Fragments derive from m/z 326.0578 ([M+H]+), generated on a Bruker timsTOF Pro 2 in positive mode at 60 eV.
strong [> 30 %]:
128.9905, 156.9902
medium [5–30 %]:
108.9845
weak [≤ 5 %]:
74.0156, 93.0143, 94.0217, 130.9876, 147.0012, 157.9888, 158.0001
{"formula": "C13H12ClF4NO2", "smiles": "O=C(c1ccc(F)c(Cl)c1)N1CCC(O)(C(F)(F)F)CC1"}
